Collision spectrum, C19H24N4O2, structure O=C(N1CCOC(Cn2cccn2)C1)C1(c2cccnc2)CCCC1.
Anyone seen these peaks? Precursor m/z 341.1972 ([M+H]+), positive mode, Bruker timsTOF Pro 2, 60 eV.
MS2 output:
BEGIN PEAKS
"92.0503","100"
"117.0585","16"
"118.0658","18"
"130.0661","12"
"131.0735","10"
"144.0818","12"
"146.0973","45"
END PEAKS
Collision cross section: 174.9
